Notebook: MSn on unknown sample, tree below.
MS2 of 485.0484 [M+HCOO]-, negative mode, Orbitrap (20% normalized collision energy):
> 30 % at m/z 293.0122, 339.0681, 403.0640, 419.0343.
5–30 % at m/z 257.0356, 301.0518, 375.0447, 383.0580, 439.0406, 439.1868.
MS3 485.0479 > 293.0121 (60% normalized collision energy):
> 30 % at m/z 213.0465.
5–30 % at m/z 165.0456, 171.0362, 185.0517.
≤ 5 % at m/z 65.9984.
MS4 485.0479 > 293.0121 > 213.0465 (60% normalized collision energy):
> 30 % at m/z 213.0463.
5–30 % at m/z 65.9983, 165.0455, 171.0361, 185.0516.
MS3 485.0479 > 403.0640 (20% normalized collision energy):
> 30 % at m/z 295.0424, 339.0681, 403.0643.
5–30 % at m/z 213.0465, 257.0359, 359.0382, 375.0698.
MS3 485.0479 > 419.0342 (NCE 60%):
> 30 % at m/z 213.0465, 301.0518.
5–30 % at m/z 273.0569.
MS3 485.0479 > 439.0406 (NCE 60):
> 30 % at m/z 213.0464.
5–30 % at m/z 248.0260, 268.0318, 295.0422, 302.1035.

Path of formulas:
C19H13ClF3N4O6- -(CH3ClO2)-> C18H10F3N4O4-
C19H13ClF3N4O6- -(CH3FO2)-> C18H10ClF2N4O4-
C19H13ClF3N4O6- -(CH2O2)-> C18H11ClF3N4O4-
Q: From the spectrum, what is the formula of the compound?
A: C18H12ClF3N4O4
Q: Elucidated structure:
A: Fc1cc(F)c(N)nc1-n1cc(C(=O)O)c(=O)c2cc(F)c(N3CC(O)C3)c(Cl)c21
Q: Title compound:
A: Delafloxacin
